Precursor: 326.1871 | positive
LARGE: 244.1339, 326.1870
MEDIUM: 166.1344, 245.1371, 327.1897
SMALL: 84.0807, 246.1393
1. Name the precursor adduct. [M+H]+
2. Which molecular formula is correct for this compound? C19H23N3O2
3. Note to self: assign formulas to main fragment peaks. 244.1339 C15H18NO2+; 166.1344 C9H16N3+
4. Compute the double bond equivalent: 10
5. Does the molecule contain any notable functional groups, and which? amide, benzene ring, pyrrolidine, pyrazole
6. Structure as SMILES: C1CC(Cn2cc(C)cn2)N(C(=O)Cc2ccc3c(c2)CCO3)C1
7. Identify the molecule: 2-(2,3-dihydro-1-benzofuran-5-yl)-1-{2-[(4-methyl-1H-pyrazol-1-yl)methyl]pyrrolidin-1-yl}ethan-1-one
8. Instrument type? Bruker timsTOF Pro 2
9. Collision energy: 20 eV
10. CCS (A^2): 181.6
